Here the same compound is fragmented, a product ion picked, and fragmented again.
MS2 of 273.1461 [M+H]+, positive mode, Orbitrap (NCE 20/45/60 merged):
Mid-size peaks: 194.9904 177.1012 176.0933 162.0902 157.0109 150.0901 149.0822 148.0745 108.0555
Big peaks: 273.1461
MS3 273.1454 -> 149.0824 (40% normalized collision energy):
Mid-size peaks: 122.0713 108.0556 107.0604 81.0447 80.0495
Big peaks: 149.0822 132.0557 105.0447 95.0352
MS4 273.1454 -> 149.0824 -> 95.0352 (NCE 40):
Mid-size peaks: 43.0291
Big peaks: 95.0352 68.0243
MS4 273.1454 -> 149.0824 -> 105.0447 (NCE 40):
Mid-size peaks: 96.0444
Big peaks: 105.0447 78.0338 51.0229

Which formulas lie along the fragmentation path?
C13H17N6O+ -(C6H8N2O)-> C7H9N4+ -(C4H6)-> C3H3N4+
C13H17N6O+ -(C6H8N2O)-> C7H9N4+ -(CH4N2)-> C6H5N2+
1. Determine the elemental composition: C13H16N6O
2. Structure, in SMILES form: Cc1nc2ncnn2c(N(C)Cc2cc(C)on2)c1C
